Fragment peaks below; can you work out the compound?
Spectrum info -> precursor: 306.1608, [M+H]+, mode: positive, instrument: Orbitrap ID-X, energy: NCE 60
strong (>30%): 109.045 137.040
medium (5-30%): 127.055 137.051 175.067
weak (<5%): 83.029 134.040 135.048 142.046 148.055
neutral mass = 305.1540
fragments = 175.067 C10H8FN2+, 137.040 C8H6FO+, 109.045 C7H6F+
formula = C16H20FN3O2
smiles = Cc1ccc(C(=O)N2CCN(C(=O)NC3CC3)CC2)cc1F
